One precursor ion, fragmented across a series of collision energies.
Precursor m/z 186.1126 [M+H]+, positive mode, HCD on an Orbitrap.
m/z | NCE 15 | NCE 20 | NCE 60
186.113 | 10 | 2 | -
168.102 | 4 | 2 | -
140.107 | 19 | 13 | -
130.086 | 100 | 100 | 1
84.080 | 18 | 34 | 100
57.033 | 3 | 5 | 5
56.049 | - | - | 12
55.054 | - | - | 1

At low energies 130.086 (C6H12NO2+) dominates the spectrum; 84.080 (C5H10N+) does so at high energies.
Fragments: 140.107 C8H14NO+; 130.086 C6H12NO2+; 84.080 C5H10N+; 56.049 C3H6N+
Formula: C9H15NO3
Smiles: CCC(=O)N1CCCCC1C(=O)O
